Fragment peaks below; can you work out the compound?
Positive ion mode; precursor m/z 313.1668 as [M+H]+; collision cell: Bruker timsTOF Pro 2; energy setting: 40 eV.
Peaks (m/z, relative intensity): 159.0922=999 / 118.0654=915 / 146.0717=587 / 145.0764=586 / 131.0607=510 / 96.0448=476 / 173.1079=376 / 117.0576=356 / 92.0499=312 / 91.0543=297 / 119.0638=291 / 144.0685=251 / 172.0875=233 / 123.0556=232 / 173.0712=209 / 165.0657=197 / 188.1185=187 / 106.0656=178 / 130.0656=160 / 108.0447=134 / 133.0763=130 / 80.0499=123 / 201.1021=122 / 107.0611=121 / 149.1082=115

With [M+H]+ as the ion type, we get M = 313.1668 - 1.0073 = 312.1595.
We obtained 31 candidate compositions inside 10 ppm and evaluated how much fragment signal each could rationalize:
C14H21FN4O3 -0.8 ppm, 89%
C17H20N4O2 +2.9 ppm, 96%
C10H17FN10O +7.8 ppm, 96%
C14H24N4O2S -7.9 ppm, 93%
Fragment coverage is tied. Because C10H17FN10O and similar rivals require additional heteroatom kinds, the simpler C17H20N4O2 is chosen (+2.9 ppm; RDBE 10).
Fragments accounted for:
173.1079 C11H13N2+, loss of C6H8N2O2
159.0922 C10H11N2+, loss of C7H10N2O2
146.0717 C8H8N3+, loss of C9H13NO2
145.0764 C9H9N2+, loss of C8H12N2O2
131.0607 C8H7N2+, loss of C9H14N2O2
118.0654 C8H8N+, loss of C9H13N3O2
117.0576 C8H7N+, loss of C9H14N3O2
96.0448 C5H6NO+, loss of C12H15N3O
92.0499 C6H6N+, loss of C11H15N3O2
Candidate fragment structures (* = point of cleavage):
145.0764 *C(c1cccnc1)N(*)C1CC1
96.0448 *Cc1cc(C)on1
92.0499 *C(*)c1cccnc1
Taken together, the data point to Cc1cc(CNC2CC(=O)N(C3CC3)C2c2cccnc2)no1 (C17H20N4O2).
